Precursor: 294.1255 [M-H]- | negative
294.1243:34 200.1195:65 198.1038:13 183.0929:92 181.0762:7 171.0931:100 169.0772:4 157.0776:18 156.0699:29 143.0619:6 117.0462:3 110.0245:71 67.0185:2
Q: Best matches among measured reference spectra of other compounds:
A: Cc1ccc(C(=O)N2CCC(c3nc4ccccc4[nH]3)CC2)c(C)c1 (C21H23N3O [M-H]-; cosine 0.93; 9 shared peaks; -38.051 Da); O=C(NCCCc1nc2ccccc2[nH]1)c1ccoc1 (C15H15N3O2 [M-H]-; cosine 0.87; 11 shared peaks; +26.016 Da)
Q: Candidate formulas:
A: C8H19FN7O2P (+2.0 ppm), C17H17N3O2 (+2.4 ppm), C9H18F5N3O2 (+2.9 ppm), C12H17F4N3O (+6.8 ppm); 23 CHNOPSFCl formulas within 10 ppm
Q: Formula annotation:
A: C17H17N3O2
Q: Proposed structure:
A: c1cccc2[nH]c(C3CCN(C(=O)c4ccoc4)CC3)nc12
Q: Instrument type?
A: Bruker timsTOF Pro 2
Q: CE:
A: 40 eV
Q: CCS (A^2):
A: 174.3
